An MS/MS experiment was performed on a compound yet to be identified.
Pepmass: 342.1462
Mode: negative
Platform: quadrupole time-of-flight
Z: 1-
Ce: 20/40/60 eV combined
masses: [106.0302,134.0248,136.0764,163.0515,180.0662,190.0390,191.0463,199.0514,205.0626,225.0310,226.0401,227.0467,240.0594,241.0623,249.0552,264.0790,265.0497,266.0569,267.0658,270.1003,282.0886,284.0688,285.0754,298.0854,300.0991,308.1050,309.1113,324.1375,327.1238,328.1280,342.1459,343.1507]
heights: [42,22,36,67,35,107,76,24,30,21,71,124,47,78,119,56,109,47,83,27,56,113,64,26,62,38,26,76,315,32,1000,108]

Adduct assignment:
[M-H]-
Main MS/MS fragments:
327.1238 C17H17N3O4-; 284.0688 C14H10N3O4-; 241.0623 C13H9N2O3-
What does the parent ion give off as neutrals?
CH3 (a methyl radical) to 327.1238
Which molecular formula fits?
C18H21N3O4
Detected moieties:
amide, methoxy, benzene ring, pyridine
Structure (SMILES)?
c1cc(NC(=O)c2ccc(OC(C)C)nc2)c(C(=O)NC)cc1OC
